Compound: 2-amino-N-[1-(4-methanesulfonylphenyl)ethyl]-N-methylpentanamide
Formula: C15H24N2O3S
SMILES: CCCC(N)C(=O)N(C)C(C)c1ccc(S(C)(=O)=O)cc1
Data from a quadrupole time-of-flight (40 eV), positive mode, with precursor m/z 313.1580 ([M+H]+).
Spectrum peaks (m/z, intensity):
+++ (> 30 %): 72.082 [C4H10N+] / 121.065 [C8H9O+]
++ (5–30 %): 77.039 [C6H5+] / 91.055 [C7H7+] / 93.071 / 103.055 [C8H7+] / 104.062 [C8H8+] / 183.048 [C9H11O2S+]
CCS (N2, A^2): 179.6
